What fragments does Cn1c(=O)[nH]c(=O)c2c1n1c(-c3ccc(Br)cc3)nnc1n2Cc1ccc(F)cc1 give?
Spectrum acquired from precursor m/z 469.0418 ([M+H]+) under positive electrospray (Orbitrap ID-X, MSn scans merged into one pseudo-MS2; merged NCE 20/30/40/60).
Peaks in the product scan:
109.0446 [1.00] C7H6F+; 83.0290 [0.37]; 57.0134 [0.15]; 288.0890 [0.15]; 63.0228 [0.09]; 59.0291 [0.07]; 469.0420 [0.04] C20H15BrFN6O2+; 89.0385 [0.03] C7H5+
